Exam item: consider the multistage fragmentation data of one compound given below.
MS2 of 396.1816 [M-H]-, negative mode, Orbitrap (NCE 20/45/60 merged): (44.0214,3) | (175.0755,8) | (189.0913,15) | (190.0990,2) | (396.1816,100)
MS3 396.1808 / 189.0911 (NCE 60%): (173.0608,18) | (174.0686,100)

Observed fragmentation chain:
C23H26NO5-, minus C11H13NO3 gives C12H13O2-
formula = C23H27NO5
smiles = CCOC(=O)c1ccc(NC(=O)C2(c3ccc(OC)c(OC)c3)CCCC2)cc1
